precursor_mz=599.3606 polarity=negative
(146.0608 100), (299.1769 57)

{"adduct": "[2M-H]-", "formula": "C18H24N2O2", "precursor_ion": "C36H47N4O4-", "groups": "amide; pyridine", "smiles": "O=C(CC(C1CC1)C1CC1)NC1CCCc2[nH]c(=O)ccc21", "instrument": "Bruker timsTOF Pro 2", "collision_energy": "20/40/60 eV combined", "ccs": "247.3"}
